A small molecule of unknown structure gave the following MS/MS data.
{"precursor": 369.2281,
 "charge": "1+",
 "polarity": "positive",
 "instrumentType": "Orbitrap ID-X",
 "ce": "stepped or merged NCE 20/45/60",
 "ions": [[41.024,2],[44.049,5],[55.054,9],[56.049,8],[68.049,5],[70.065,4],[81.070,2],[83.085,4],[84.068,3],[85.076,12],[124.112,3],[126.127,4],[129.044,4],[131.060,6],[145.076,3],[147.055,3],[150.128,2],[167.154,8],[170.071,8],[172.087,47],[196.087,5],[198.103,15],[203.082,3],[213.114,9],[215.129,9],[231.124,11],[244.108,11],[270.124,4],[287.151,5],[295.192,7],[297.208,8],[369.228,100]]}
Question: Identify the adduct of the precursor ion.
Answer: [M+H]+
Question: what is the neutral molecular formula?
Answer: C21H28N4O2
Question: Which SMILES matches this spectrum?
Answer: CCOC(=O)c1nc(N2CCN(C3CCCCC3)CC2)c2ccccc2n1
